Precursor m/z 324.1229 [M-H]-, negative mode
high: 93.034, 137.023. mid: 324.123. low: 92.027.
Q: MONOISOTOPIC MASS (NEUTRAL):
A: 325.1314
Q: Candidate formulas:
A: C12H24FN3O2S2 (+2.4 ppm), C13H24ClNO6 (+3.0 ppm), C19H19NO4 (-3.8 ppm), C15H15N7O2 (+4.5 ppm); 26 CHNOPSFCl formulas within 5 ppm
Q: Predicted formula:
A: C19H19NO4
Q: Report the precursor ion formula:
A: C19H18NO4-
Q: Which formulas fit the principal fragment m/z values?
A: 93.034 C6H5O-
Q: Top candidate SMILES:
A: c1cc(OCCNC(=O)C2CCc3ccccc32)ccc1C(=O)O
Q: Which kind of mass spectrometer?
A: Orbitrap ID-X
Q: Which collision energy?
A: merged NCE 20/30/60
